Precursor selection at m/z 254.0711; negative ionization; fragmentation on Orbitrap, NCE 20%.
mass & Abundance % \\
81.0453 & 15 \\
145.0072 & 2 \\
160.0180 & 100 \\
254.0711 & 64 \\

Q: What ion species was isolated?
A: [M-H]-
Q: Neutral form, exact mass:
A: 255.0790
Q: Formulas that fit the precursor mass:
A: C7H15FN3O4P (-0.2 ppm), C6H11F2N5O4 (+1.8 ppm), C9H13N5O2S (-2.4 ppm), C11H14ClN3O2 (+3.6 ppm); 12 CHNOPSFCl formulas within 5 ppm
Q: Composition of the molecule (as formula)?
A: C9H13N5O2S
Q: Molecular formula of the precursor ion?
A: C9H12N5O2S-
Q: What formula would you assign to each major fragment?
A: 160.0180 C4H6N3O2S-; 81.0453 C4H5N2-
Q: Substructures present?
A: sulfonamide, imidazole, pyrazole
Q: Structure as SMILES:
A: Cc1[nH]ncc1CNS(=O)(=O)c1cn(C)cn1
